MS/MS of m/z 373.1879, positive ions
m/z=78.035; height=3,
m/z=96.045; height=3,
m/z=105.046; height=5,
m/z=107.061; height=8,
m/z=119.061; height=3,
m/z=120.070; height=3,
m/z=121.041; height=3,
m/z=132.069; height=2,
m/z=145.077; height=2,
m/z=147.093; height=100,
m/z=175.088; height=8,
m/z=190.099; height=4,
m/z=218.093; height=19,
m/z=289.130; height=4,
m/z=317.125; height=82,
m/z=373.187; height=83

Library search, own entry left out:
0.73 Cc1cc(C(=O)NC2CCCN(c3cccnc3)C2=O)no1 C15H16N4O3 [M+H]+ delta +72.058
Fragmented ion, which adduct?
[M+H]+
Possible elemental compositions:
C19H24N4O4 (+2.3 ppm), C17H34Cl2O4 (-7.5 ppm), C18H29ClF4O (-9.9 ppm); 70 CHNOPSFCl formulas within 10 ppm
What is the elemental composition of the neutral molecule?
C19H24N4O4
Major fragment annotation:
317.125 C15H17N4O4+, 218.093 C11H12N3O2+, 147.093 C9H11N2+
Losses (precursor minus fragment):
C4H8 (butene) to 317.125
What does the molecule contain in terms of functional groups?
amide, lactam, pyridine
SMILES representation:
CC(C)(C)OCc1cc(C(=O)NC2CCCN(c3cccnc3)C2=O)no1
Which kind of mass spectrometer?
Bruker timsTOF Pro 2
Collision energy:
stepped 20/40/60 eV
Collision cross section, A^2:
203.9
